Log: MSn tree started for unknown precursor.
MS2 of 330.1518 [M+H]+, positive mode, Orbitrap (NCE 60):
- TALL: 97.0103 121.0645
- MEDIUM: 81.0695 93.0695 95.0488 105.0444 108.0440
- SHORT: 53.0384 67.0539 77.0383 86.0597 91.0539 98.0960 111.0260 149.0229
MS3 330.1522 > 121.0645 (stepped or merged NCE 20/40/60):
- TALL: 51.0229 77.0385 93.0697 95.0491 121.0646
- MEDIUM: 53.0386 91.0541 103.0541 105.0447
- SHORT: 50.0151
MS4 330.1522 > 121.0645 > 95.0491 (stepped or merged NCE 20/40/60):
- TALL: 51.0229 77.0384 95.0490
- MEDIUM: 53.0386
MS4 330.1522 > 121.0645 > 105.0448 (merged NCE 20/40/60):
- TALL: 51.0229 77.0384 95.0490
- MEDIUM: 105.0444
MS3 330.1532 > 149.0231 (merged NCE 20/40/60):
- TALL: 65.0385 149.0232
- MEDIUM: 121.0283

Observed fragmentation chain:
C19H24NO2S+ -(C11H15NOS)-> C8H9O+ -(C2H2)-> C6H7O+
{"formula": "C19H23NO2S", "smiles": "c1cccc(OC(C)C(=O)NCC2(c3ccsc3)CCCC2)c1"}
